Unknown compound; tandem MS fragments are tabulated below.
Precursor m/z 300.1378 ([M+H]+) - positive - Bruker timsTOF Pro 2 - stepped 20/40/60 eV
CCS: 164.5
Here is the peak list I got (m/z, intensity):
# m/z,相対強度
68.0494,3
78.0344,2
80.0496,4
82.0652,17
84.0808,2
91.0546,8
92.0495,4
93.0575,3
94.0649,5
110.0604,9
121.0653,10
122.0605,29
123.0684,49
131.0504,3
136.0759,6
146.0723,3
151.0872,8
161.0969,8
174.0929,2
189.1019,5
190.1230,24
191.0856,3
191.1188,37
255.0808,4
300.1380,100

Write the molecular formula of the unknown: C13H21N3O3S
Write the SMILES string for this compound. O=S(=O)(NCC)C1CCN(Cc2cc(OC)ccn2)C1
